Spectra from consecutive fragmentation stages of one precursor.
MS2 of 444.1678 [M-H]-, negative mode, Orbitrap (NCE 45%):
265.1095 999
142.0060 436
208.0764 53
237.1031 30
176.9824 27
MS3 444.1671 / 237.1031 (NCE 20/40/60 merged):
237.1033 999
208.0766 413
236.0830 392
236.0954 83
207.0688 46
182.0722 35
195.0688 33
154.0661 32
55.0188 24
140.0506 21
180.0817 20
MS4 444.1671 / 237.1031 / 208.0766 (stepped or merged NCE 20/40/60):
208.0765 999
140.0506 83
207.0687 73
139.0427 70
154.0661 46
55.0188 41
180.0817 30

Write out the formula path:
C24H22N5O4-, minus C9H9N3O3 gives C15H13N2O-, minus CH3N gives C14H10NO-
Q: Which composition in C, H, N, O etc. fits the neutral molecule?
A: C24H23N5O4
Q: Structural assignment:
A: COc1cc(NC(=O)N2CCc3c(nc4cc(-c5ccccc5)[nH]n4c3=O)C2)cc(OC)c1
